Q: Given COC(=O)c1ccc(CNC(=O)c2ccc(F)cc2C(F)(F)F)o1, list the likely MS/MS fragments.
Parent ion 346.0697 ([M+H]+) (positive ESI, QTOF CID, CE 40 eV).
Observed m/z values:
139.039; 100 = C7H7O3+ | 191.012; 85 = C8H3F4O+ | 111.044; 69 = C6H7O2+ | 79.018; 34 = C5H3O+ | 127.019; 18 | 99.024; 14 | 83.049; 9 = C5H7O+ | 163.017; 5 = C7H3F4+ |
68.025; 3 = C4H4O+ | 71.029; 3
Ion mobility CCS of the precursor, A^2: 172.5
